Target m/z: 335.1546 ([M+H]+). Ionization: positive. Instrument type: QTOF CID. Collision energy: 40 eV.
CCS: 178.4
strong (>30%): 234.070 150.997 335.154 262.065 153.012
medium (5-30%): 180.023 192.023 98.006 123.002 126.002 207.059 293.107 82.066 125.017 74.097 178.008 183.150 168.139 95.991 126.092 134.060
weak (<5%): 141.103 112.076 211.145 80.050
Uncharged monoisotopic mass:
334.1463
Composition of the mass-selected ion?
C16H23N4O2S+
What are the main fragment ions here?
262.065 C12H12N3O2S+, 234.070 C11H12N3OS+, 180.023 C7H6N3OS+, 153.012 C6H5N2OS+, 150.997 C6H3N2OS+
m/z 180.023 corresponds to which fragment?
C7H6N3OS+
Precursor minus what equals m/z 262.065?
C4H11N
Based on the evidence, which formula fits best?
C16H22N4O2S
What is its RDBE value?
8
List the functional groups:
amide; piperidine; imidazole; thiazole
Candidate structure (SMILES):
CC(C)N(C)C(=O)C1CCN(C(=O)c2csc3cncn23)CC1
